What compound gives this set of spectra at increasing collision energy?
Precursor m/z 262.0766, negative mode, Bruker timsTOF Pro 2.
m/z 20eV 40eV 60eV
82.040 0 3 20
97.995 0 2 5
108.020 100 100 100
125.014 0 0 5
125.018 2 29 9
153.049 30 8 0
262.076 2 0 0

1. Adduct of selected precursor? [M-H]-
2. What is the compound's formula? C11H13N5OS
3. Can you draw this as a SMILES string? O=C(Nc1cc[nH]n1)Nc1nc(C2CCC2)cs1
4. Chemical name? 1-(4-cyclobutyl-1,3-thiazol-2-yl)-3-(1H-pyrazol-3-yl)urea
